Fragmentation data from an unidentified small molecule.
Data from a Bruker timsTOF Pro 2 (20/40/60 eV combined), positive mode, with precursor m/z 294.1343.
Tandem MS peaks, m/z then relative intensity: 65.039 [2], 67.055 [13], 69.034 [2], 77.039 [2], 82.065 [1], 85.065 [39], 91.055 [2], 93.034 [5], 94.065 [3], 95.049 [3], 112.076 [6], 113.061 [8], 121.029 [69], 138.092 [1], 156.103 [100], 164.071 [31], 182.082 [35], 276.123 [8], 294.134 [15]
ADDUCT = [M+H]+
FORMULA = C15H19NO5
SMILES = O=C(O)c1ccc(OCCNC(=O)C2CCOCC2)cc1
